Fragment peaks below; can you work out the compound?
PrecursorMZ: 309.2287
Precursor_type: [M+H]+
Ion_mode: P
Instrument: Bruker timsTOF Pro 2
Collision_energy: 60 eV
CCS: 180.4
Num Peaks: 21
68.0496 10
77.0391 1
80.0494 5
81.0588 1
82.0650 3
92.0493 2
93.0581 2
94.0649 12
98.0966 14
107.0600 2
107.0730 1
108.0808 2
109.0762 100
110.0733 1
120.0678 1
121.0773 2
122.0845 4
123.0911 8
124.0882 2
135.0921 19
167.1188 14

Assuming [M+H]+, what neutral mass results? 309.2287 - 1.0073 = 308.2214 Da.
My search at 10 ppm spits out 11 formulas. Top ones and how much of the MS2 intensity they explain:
C16H28N4O2 +0.6 ppm, 100%
C9H28N10S -1.6 ppm, 20%
C9H25FN10O +5.6 ppm, 20%
C12H24N10 +9.4 ppm, 92%
m/z 167.1188 fits C9H15N2O+ from C16H28N4O2 but has no sub-formula in C12H24N10.
The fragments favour C16H28N4O2 (+0.6 ppm; RDBE 5).
Sub-formulas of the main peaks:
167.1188 C9H15N2O+, loss of C7H14N2O
135.0921 C8H11N2+, loss of C8H18N2O2
123.0911 C7H11N2+, loss of C9H18N2O2
109.0762 C6H9N2+, loss of C10H20N2O2
98.0966 C6H12N+, loss of C10H17N3O2
94.0649 C6H8N+, loss of C10H21N3O2
68.0496 C4H6N+, loss of C12H23N3O2
Cleavage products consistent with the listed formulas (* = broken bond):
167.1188 *Cc1c(C)nn(CCOC)c1C
135.0921 *CCn1nc(C)c(C*)c1C
98.0966 *CN1CCC(C)C1
68.0496 *C1CCN(*)C1
This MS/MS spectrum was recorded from COCCn1nc(C)c(CNC(=O)CN2CCC(C)C2)c1C, which has the formula C16H28N4O2.
